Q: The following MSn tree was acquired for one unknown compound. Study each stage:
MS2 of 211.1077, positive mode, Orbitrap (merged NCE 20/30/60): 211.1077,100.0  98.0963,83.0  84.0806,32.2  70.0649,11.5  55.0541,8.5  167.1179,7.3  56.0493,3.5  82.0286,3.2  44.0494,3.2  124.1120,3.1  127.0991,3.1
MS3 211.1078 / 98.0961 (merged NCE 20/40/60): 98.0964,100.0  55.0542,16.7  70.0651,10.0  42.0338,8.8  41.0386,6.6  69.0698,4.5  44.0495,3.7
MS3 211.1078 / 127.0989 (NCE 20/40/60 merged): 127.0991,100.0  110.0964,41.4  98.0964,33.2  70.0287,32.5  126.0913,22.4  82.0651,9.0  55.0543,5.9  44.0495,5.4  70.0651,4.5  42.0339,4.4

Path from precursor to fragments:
C10H15N2O3+, minus C4H3NO3 gives C6H12N+
Question: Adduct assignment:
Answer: [M+H]+
Question: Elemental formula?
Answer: C10H14N2O3
Question: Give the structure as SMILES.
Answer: O=C(O)c1cc(CN2CCCCC2)on1
